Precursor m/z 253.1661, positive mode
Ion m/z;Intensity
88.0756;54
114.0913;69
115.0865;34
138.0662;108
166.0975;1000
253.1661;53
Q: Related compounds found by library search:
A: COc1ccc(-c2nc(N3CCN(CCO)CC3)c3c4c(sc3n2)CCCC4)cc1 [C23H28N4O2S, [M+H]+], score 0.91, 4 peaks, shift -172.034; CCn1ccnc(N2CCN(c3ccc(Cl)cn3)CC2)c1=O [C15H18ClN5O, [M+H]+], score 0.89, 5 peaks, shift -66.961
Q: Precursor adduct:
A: [M+H]+
Q: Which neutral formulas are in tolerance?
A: C12H20N4O2 (+0.8 ppm), C9H21FN4O3 (-3.7 ppm), C7H21ClN8 (+4.2 ppm)
Q: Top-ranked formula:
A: C12H20N4O2
Q: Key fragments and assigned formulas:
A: 166.0975 C8H12N3O+; 138.0662 C6H8N3O+; 115.0865 C5H11N2O+; 114.0913 C6H12NO+; 88.0756 C4H10NO+
Q: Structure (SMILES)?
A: CCn1ccnc(N2CCN(CCO)CC2)c1=O
Q: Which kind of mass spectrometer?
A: Orbitrap ID-X
Q: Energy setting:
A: NCE 30%
